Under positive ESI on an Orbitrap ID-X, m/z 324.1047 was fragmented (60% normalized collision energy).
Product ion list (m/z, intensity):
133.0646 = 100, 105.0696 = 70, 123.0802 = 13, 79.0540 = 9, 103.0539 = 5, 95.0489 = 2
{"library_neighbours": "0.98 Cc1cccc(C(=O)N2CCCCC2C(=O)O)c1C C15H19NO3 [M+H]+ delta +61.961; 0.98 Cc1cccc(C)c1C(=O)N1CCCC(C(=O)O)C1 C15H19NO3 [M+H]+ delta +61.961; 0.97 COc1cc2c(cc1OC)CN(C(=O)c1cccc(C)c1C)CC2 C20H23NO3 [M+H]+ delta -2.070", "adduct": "[M+H-H2O]+", "candidate_formulas": "C7H19F4N7S2 (+0.1 ppm), C19H19NO3S (-1.7 ppm), C13H18F3NO6 (-1.9 ppm), C14H19F4NO2S (+2.1 ppm); 35 CHNOPSFCl formulas within 5 ppm", "formula": "C19H19NO3S", "fragments": "133.0646 C9H9O+; 105.0696 C8H9+; 103.0539 C8H7+", "rdbe": "11", "smiles": "Cc1ccc(C(=O)NCC(O)c2cc(-c3ccco3)cs2)c(C)c1"}
